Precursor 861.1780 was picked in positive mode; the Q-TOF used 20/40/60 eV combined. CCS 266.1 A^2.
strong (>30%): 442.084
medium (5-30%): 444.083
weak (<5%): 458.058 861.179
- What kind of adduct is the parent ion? [2M+Na]+
- Neutral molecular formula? C22H17N3O4S
